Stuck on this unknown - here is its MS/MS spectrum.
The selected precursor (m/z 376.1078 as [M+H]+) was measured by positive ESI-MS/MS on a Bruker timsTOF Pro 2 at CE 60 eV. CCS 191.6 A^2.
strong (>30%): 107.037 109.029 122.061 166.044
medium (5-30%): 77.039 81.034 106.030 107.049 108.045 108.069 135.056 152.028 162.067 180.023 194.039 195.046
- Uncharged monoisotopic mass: 375.1001
- State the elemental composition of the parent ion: C16H18N5O4S+
- Fragmentation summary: 180.023 C7H6N3OS+, 166.044 C7H8N3S+, 109.029 C6H5O2+, 108.045 C6H6NO+, 81.034 C5H5O+
- Give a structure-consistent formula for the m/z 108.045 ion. C6H6NO+
- How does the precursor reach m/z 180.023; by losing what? C9H12N2O3
- State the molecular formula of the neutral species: C16H17N5O4S
- Ring/double-bond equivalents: 11
- Substructure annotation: amide; imide; urea; thioether; furan
- Which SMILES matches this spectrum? Cc1occc1-c1nnc(SCC(=O)NC(=O)NCc2ccco2)n1C
